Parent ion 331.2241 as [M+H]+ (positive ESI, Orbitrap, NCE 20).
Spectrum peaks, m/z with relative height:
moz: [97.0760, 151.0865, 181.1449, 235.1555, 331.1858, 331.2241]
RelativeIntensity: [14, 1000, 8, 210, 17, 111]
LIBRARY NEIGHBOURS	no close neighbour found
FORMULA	C17H26N6O
FRAGMENTS	235.1555 C12H19N4O+; 151.0865 C8H11N2O+
NAME	3-(3,5-DIMETHYL-1H-PYRAZOL-1-YL)-1-[4-(4-ETHYL-4H-1,2,4-TRIAZOL-3-YL)PIPERIDIN-1-YL]PROPAN-1-ONE
SMILES	CCn1cnnc1C1CCN(C(=O)CCn2nc(C)cc2C)CC1
